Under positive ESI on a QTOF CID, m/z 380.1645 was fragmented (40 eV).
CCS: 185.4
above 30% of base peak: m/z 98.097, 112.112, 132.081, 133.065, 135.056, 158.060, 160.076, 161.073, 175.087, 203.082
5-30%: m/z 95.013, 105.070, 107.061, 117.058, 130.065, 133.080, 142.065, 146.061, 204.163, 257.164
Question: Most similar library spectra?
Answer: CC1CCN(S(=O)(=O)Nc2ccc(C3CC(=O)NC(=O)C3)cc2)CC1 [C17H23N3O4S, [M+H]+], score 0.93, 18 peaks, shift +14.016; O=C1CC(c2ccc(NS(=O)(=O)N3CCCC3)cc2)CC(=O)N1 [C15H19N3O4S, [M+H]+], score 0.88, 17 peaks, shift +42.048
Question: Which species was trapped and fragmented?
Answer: [M+H]+
Question: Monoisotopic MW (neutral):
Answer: 379.1566
Question: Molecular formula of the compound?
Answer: C18H25N3O4S
Question: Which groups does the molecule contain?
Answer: imide; aniline nitrogen; sulfonamide; benzene ring; piperidine
Question: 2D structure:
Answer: CC1CC(C)CN(S(=O)(=O)Nc2ccc(C3CC(=O)NC(=O)C3)cc2)C1
Question: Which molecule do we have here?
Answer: N-[4-(2,6-dioxopiperidin-4-yl)phenyl]-3,5-dimethylpiperidine-1-sulfonamide
